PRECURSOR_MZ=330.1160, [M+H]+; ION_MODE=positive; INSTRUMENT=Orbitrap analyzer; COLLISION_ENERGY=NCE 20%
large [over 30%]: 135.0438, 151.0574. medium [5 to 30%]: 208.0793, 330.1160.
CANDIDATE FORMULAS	C9H21FN5O3PS (+0.1 ppm), C18H19NO3S (+0.5 ppm), C18H17ClFN3 (-2.4 ppm), C12H25Cl2N3OS (-2.5 ppm), C15H20FNO4S (-3.0 ppm); 28 CHNOPSFCl formulas within 5 ppm
FORMULA	C18H19NO3S
FRAGMENTS	208.0793 C11H14NOS+, 151.0574 C9H11S+, 135.0438 C8H7O2+
SMILES	O1COc2ccc(CNC(=O)C3(c4cccs4)CCCC3)cc21
